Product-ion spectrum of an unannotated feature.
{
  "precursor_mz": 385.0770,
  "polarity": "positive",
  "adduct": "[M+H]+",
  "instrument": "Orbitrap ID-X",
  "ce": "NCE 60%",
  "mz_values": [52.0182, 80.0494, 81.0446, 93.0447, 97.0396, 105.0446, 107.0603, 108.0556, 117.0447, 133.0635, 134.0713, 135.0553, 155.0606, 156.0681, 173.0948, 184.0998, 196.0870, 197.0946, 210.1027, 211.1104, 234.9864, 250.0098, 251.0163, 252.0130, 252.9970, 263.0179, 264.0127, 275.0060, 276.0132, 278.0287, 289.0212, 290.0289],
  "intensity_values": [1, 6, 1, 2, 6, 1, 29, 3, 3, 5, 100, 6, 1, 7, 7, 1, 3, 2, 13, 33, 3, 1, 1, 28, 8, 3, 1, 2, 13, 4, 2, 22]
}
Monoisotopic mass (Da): 384.0698
MS2 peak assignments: 290.0289 C13H13BrN3+, 252.0130 C10H11BrN3+, 211.1104 C13H13N3+, 134.0713 C7H8N3+, 107.0603 C6H7N2+
So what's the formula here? C17H17BrN6
How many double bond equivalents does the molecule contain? 12
Which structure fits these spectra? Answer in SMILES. N(c1ccc2c(C)c(Br)c(C)nc2n1)C1CN(c2cnccn2)C1
So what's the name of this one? 6-bromo-5,7-dimethyl-N-[1-(pyrazin-2-yl)azetidin-3-yl]-1,8-naphthyridin-2-amine
